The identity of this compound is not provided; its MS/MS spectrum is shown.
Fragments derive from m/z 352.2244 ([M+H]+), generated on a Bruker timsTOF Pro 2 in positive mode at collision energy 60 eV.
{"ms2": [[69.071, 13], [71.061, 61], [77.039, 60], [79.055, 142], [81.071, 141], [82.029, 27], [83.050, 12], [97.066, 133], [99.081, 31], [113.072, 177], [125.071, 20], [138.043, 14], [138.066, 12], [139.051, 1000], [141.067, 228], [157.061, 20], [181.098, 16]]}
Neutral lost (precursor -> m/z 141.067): C12H21NO2
What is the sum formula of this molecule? C18H29N3O4
Which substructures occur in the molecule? amide; alcohol; pyrazole
Structural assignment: Cc1nn(C)c(OCC2CCCCO2)c1C(=O)NCCC1(O)CCC1
What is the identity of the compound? N-[2-(1-hydroxycyclobutyl)ethyl]-1,3-dimethyl-5-[(oxan-2-yl)methoxy]-1H-pyrazole-4-carboxamide
